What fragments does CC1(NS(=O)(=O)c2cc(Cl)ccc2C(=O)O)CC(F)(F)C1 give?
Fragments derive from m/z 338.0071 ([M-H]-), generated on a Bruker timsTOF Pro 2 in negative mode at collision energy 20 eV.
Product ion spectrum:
strong (>30%): 254.0053 [C11H9ClNO2S-] 274.0117
medium (5-30%): 294.0184 [C11H11ClF2NO2S-] 338.0079 [C12H11ClF2NO4S-]
weak (<5%): 149.0161 150.0116
CCS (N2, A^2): 164.7
